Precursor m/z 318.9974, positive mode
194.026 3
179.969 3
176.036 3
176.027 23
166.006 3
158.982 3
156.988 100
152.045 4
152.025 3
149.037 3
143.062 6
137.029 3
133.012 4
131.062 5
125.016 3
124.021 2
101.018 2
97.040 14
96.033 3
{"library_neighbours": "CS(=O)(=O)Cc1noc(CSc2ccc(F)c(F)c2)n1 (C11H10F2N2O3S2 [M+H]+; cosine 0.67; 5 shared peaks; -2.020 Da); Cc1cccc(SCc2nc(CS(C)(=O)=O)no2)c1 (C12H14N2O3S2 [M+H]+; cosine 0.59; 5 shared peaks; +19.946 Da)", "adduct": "[M+H]+", "neutral_mass": "317.9900", "candidate_formulas": "C11H11ClN2O3S2 (+0.5 ppm), C12H6F4N2S2 (-2.3 ppm), C10H3F4N4O2P (-9.0 ppm); 91 CHNOPSFCl formulas within 10 ppm", "formula": "C11H11ClN2O3S2", "precursor_ion": "C11H12ClN2O3S2+", "diagnostic_ions": "125.016 = chlorobenzyl", "groups": "sulfone; thioether; benzene ring; aryl chloride", "smiles": "CS(=O)(=O)Cc1noc(CSc2cccc(Cl)c2)n1", "name": "5-{[(3-chlorophenyl)sulfanyl]methyl}-3-(methanesulfonylmethyl)-1,2,4-oxadiazole", "instrument": "Bruker timsTOF Pro 2", "collision_energy": "40 eV", "ccs": "162.4"}
